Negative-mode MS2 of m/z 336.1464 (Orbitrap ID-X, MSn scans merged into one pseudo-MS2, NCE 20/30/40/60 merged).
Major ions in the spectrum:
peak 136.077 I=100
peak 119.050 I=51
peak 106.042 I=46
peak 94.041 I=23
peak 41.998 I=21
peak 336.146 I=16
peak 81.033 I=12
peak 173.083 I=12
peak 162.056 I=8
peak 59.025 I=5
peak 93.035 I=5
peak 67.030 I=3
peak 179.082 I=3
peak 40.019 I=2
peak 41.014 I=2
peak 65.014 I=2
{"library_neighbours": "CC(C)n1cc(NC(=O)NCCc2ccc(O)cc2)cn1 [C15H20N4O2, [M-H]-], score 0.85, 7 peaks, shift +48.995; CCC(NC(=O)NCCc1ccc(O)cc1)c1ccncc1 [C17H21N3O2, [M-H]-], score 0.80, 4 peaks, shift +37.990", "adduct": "[M-H]-", "candidate_formulas": "C18H19N5O2 (-0.6 ppm), C18H27NOS2 (+0.8 ppm), C10H21ClFN9O (-1.4 ppm), C15H20FN5O3 (-4.0 ppm), C15H25F2NO3S (+4.0 ppm); 18 CHNOPSFCl formulas within 5 ppm", "formula": "C18H19N5O2", "diagnostic_ions": "41.998 = cyanate", "smiles": "O=C(NCCc1ccc(O)cc1)Nc1ccn(Cc2ccccn2)n1"}
